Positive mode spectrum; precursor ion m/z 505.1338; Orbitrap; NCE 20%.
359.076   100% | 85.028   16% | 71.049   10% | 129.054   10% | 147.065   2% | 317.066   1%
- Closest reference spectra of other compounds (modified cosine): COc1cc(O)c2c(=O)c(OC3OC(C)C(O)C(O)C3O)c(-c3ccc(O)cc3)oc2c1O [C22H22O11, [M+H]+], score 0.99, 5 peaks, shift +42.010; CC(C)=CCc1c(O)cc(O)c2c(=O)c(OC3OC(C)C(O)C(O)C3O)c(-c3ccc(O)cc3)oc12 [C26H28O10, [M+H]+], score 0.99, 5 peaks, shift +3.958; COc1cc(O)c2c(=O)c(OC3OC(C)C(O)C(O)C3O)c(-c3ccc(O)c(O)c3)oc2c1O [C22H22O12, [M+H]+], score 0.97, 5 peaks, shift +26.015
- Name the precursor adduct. [M+H]+
- Which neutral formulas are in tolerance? C26H21FN4O4S (-0.5 ppm), C24H24O12 (-0.5 ppm), C28H28Cl2F2S (+1.7 ppm), C19H23F6N2O5P (+3.3 ppm), C31H21ClN2O3 (+4.9 ppm); 261 CHNOPSFCl formulas within 5 ppm
- Elemental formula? C24H24O12
- What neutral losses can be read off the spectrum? C6H10O4 (an anhydro-deoxyhexose) to 359.076
- Can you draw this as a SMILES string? COc1cc(O)c2c(=O)c(OC3OC(C)C(O)C(O)C3O)c(-c3ccc(O)cc3)oc2c1OC(C)=O
